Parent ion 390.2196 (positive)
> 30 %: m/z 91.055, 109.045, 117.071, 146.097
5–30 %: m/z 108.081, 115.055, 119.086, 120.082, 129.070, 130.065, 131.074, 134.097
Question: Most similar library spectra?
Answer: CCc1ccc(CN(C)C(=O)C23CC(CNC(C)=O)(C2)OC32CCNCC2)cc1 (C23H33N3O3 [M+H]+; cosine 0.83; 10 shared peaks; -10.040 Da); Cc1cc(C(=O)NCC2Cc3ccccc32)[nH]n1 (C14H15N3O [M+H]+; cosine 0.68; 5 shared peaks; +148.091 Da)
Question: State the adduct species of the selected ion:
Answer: [M+H]+
Question: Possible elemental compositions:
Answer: C12H31N5O9 (+0.4 ppm), C21H28FN3O3 (+2.2 ppm), C19H30F3N3S (+2.7 ppm), C16H31N5O4S (+6.8 ppm); 63 CHNOPSFCl formulas within 10 ppm
Question: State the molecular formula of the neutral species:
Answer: C21H28FN3O3
Question: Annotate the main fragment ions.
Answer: 146.097 C10H12N+; 130.065 C9H8N+; 109.045 C7H6F+; 91.055 C7H7+
Question: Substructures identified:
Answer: amide; secondary amine; benzene ring; piperidine; aryl fluoride
Question: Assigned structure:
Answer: N(C)(Cc1cccc(F)c1)C(=O)C12CC(CNC(C)=O)(C1)OC21CCNCC1
Question: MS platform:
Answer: Bruker timsTOF Pro 2
Question: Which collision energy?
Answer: 60 eV
Question: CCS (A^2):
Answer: 193.0
